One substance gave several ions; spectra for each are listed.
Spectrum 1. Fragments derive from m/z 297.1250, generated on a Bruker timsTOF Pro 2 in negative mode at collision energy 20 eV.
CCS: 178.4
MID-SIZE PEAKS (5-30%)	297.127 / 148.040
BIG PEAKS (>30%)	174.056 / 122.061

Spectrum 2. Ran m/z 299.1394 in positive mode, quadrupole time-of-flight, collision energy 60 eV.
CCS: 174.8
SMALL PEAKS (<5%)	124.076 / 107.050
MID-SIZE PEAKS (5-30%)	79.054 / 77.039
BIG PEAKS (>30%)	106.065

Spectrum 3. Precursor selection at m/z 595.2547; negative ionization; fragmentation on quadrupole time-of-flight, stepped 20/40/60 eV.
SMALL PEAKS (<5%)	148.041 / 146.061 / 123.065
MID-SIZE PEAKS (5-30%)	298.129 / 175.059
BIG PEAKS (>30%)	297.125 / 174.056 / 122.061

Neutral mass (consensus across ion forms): 298.1323 from 297.1250 as [M-H]-, 298.1321 from 299.1394 as [M+H]+, 298.1310 from 595.2547 as [2M-H]-
{"formula": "C17H18N2O3", "fragments": "from the [2M-H]- precursor, 297.125 C17H17N2O3-; 174.056 C10H8NO2-; 148.041 C8H6NO2-; 122.061 C7H8NO-", "smiles": "CC(=O)Nc1ccc(CC(=O)Nc2ccc(C)cc2O)cc1"}
